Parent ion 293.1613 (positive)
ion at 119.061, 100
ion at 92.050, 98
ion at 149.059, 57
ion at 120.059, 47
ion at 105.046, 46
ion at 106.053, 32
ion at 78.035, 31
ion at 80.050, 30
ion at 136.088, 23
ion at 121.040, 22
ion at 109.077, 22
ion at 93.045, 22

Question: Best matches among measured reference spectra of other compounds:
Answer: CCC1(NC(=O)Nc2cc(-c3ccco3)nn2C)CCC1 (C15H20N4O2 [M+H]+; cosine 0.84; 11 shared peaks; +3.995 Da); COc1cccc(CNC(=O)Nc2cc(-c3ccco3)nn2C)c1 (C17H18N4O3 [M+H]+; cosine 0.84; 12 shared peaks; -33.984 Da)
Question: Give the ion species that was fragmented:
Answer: [M+H]+
Question: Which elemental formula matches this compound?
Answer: C14H20N4O3
Question: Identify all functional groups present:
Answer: methoxy; urea; furan; pyrazole
Question: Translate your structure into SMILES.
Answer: CCC(COC)NC(=O)Nc1cc(-c2ccco2)nn1C
Question: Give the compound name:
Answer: 1-[3-(furan-2-yl)-1-methyl-1H-pyrazol-5-yl]-3-(1-methoxybutan-2-yl)urea
Question: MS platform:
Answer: Bruker timsTOF Pro 2
Question: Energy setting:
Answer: 60 eV
Question: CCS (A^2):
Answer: 170.1
